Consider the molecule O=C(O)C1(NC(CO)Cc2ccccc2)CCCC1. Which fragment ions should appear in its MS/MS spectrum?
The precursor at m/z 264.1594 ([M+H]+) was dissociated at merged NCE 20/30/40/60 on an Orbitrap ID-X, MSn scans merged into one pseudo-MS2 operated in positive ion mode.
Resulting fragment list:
above 30% of base peak | 91.0541,117.0698,65.0385,218.1540
5-30% | 115.0541,84.0806,67.0541,264.1594,63.0228
below 5% | 51.0229,41.0386,130.0861
